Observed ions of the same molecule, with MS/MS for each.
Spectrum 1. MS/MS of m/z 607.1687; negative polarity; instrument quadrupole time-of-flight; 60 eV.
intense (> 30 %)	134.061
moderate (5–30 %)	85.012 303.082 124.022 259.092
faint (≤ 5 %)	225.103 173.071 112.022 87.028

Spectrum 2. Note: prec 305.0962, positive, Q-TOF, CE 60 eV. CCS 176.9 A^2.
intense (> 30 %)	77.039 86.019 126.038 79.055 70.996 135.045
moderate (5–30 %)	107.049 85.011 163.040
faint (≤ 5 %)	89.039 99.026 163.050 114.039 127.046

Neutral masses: 304.0880 from 607.1687 as [2M-H]-; 304.0889 from 305.0962 as [M+H]+.
FORMULA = C15H16N2O3S
FRAGMENTS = from the [2M-H]- precursor, 259.092 C14H15N2OS-; 134.061 C8H8NO-; 124.022 C6H6NS-
SMILES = O=C(NCc1nc(C)c(C)s1)c1cc(C)cc(C(=O)O)c1
